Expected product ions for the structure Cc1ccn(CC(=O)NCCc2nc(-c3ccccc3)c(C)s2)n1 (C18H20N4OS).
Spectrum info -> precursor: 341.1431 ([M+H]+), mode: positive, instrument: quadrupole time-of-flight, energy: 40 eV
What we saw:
mz = [95.061, 115.055, 134.019, 149.042, 190.069, 202.069]
height = [0.05, 0.02, 0.03, 0.07, 0.07, 1.00]
label = ["C5H7N2+", "", "", "", "C11H12NS+", "C12H12NS+"]
CCS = 177.7
